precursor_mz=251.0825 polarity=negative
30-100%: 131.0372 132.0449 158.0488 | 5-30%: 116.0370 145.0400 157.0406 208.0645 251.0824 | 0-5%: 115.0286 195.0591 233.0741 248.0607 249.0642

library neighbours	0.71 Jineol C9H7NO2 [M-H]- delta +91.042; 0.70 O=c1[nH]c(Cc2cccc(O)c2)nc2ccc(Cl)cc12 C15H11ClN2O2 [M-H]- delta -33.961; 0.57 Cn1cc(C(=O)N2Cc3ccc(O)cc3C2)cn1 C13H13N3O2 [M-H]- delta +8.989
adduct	[M-H]-
candidate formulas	C15H12N2O2 (-0.4 ppm), C8H12N8S (-3.1 ppm), C13H17O3P (-7.0 ppm), C8H17FN4S2 (+7.6 ppm), C9H17ClN2O4 (+8.3 ppm); 20 CHNOPSFCl formulas within 10 ppm
formula	C15H12N2O2
fragments	158.0488 C9H6N2O-; 157.0406 C9H5N2O-; 145.0400 C8H5N2O-; 116.0370 C7H4N2-
groups	phenol; benzene ring; pyrimidine
smiles	O=c1[nH]c(Cc2ccc(O)cc2)nc2ccccc12
name	2-(4-hydroxybenzyl)quinazolin-4(3H)-one
instrument	Bruker timsTOF Pro 2
collision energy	40 eV
ccs	172.0
